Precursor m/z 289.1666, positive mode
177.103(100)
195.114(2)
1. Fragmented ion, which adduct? [M+H]+
2. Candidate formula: C15H20N4O2
3. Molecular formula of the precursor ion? C15H21N4O2+
4. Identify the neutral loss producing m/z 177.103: C5H8N2O
5. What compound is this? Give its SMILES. C1CCCC(c2cc(C(=O)NCc3cc(C)no3)[nH]n2)C1
6. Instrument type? Bruker timsTOF Pro 2
7. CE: 40 eV
